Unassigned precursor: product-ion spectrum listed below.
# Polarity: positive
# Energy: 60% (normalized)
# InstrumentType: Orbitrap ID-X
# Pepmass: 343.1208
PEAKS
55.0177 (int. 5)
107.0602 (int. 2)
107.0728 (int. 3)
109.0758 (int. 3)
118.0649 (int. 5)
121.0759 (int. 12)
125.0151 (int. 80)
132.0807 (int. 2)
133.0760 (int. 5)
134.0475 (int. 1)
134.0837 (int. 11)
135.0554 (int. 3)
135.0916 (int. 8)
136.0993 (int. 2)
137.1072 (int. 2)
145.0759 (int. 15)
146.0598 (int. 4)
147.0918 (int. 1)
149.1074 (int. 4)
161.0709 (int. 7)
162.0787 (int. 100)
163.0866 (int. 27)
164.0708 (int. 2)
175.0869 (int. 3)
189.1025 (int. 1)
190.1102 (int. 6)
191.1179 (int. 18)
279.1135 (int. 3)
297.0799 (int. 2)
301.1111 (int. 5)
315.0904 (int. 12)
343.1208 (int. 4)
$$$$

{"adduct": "[M+H]+", "formula": "C19H19ClN2O2", "smiles": "c1cccc(CC(=O)Nc2ccc3c(c2)CCC(=O)N3CC)c1Cl"}
